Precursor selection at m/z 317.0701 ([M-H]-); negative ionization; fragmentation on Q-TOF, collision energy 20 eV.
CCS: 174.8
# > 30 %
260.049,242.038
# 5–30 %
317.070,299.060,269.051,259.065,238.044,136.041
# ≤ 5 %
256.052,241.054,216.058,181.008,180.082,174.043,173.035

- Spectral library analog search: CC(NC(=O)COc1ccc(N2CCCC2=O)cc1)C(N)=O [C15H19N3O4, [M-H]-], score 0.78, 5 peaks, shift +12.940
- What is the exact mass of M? 318.0771
- Possible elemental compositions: C16H15ClN2O3 (+0.8 ppm), C12H19ClF3O2P (+3.3 ppm), C11H15ClF4N2O2 (+4.9 ppm), C9H20ClFN4OS2 (+7.1 ppm); 76 CHNOPSFCl formulas within 10 ppm
- Candidate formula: C16H15ClN2O3
- Precursor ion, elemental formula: C16H14ClN2O3-
- Key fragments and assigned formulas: 299.060 C16H12ClN2O2-; 174.043 C9H6N2O2-; 173.035 C9H5N2O2-; 136.041 C7H6NO2-
- Molecular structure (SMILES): NC(=O)c1ccccc1OCC(=O)NCc1cccc(Cl)c1
